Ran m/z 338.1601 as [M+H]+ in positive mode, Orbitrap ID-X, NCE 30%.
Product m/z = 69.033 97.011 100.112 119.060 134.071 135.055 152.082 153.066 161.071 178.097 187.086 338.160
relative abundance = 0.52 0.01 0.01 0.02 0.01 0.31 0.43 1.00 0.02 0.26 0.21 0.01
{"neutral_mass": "337.1539", "precursor_ion": "C18H20N5O2+", "fragments": "152.082 C7H10N3O+, 135.055 C7H7N2O+, 69.033 C4H5O+", "formula": "C18H19N5O2", "rdbe": "12", "groups": "amide, benzene ring, pyrazole", "smiles": "CC(Cc1nc(-c2ccccc2)no1)NC(=O)c1n[nH]c2c1CCC2"}
